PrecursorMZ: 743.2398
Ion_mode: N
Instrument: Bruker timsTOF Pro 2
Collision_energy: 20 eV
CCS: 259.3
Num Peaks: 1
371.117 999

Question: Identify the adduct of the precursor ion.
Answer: [2M-H]-
Question: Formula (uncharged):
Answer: C16H19F3N4OS
